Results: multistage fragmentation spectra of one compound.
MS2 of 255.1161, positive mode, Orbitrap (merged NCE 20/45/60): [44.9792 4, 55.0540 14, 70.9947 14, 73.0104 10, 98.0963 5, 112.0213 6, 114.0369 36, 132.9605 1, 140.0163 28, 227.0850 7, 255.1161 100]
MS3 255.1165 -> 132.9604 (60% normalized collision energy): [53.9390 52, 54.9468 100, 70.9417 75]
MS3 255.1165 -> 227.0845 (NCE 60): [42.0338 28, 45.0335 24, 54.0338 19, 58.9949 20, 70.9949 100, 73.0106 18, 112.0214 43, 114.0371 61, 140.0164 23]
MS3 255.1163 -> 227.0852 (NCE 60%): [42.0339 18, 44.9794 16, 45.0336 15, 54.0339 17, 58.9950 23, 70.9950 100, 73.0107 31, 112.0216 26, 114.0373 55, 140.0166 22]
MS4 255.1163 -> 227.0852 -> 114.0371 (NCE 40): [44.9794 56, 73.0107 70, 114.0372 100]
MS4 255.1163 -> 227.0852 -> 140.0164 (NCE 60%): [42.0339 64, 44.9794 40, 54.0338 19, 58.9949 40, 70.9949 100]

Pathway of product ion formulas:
C12H19N2O2S+ -(C2H4)-> C10H15N2O2S+ -(C5H7NO2)-> C5H8NS+
C12H19N2O2S+ -(C2H4)-> C10H15N2O2S+ -(C4H9NO)-> C6H6NOS+
What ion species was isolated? [M+H]+
What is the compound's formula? C12H18N2O2S
Structure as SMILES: Cc1nc(C)c(C(=O)N(CCO)C2CCC2)s1
